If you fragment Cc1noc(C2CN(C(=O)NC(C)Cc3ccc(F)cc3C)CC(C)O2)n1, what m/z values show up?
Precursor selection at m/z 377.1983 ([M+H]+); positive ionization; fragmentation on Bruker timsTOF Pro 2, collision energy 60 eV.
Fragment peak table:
-----
	{70.0660, 6}
	{72.0816, 16}
	{77.0397, 6}
	{83.0248, 21}
	{97.0428, 3}
	{100.0761, 22}
	{103.0547, 9}
	{123.0610, 100}
-----
